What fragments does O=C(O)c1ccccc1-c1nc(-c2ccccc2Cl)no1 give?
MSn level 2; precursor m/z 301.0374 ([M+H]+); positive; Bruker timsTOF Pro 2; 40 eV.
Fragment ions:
90.0341   12, 93.0339   20 "C6H5O+", 102.0343   30, 104.0258   21, 111.0000   15 "C6H4Cl+", 118.0530   7 "C7H6N2+", 121.0286   38 "C7H5O2+", 130.0292   54 "C8H4NO+", 149.0237   100, 153.0217   11 "C7H6ClN2+", 192.0686   7 "C13H8N2+", 227.0373   7 "C13H8ClN2+", 283.0262   14 "C15H8ClN2O2+"
CCS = 158.8
